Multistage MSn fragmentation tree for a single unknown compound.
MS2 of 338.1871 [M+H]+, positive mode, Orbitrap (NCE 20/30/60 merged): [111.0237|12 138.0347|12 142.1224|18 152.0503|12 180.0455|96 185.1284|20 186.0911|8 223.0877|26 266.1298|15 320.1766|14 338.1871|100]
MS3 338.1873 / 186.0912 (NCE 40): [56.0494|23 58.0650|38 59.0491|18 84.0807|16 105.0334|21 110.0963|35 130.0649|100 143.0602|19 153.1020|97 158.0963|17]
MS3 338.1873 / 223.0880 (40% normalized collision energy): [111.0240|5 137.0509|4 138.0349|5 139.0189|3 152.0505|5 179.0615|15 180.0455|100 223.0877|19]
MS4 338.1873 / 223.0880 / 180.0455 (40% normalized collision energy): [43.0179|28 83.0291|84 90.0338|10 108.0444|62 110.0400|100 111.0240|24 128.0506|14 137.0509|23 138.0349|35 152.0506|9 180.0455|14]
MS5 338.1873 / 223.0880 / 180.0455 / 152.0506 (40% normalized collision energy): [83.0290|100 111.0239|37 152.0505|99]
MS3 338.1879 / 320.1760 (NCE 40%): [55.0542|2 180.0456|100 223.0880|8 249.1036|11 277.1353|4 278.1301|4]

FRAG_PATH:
C17H25FN3O3+, minus C6H13NO gives C11H12FN2O2+, minus C2H5N gives C9H7FNO2+, minus CO gives C8H7FNO+
C17H25FN3O3+, minus H2O gives C17H23FN3O2+
Best-fit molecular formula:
C17H24FN3O3
Annotated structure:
CCC(CO)N1CCN(C(=O)c2cc(NC(C)=O)ccc2F)CC1
